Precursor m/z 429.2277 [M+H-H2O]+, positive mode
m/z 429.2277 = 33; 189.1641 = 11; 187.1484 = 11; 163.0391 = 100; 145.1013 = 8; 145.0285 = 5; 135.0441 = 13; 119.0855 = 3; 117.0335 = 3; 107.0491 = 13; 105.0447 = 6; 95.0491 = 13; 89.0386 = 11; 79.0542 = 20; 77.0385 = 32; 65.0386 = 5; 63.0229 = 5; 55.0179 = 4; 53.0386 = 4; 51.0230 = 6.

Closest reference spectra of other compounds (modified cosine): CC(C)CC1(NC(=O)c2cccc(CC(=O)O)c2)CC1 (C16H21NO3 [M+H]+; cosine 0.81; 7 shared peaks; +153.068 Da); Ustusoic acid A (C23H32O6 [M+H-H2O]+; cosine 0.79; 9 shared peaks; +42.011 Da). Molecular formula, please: C25H34O7. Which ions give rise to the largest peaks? 189.1641 C14H21+, 163.0391 C9H7O3+, 135.0441 C8H7O2+, 107.0491 C7H7O+, 95.0491 C6H7O+, 89.0386 C7H5+, 79.0542 C6H7+, 77.0385 C6H5+. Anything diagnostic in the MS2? 77.0385 = phenyl. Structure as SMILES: CC(=O)OC1C(O)CC2(C)C(CCC(C)C23Cc2c(O)cc(CO)c(C=O)c2O3)C1(C)C. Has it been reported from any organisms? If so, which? Stachybotrys chartarum. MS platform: Orbitrap ID-X, MSn scans merged into one pseudo-MS2. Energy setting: NCE 20/40/45/60 merged.
